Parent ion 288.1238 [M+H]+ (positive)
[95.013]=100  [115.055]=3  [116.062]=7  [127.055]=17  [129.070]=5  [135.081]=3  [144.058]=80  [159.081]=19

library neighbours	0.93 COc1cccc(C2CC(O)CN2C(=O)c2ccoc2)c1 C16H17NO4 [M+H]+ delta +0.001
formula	C16H17NO4
fragments	159.081 C11H11O+, 144.058 C10H8O+, 95.013 C5H3O2+
smiles	COc1cccc(C2CC(O)CN2C(=O)c2ccco2)c1
name	1-(furan-2-carbonyl)-5-(3-methoxyphenyl)pyrrolidin-3-ol
instrument	Bruker timsTOF Pro 2
collision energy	40 eV
ccs	163.7
